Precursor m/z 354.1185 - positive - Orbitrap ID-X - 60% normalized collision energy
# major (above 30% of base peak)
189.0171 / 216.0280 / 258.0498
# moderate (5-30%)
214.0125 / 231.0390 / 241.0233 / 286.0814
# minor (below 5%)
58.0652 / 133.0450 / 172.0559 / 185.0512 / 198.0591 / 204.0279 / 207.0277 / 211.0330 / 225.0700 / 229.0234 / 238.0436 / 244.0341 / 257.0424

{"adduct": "[M+H]+", "neutral_mass": "353.1110", "precursor_ion": "C18H17FN5S+", "formula": "C18H16FN5S", "smiles": "Fc1ccc(-c2csc3ncnc(NCCCn4ccnc4)c23)cc1"}
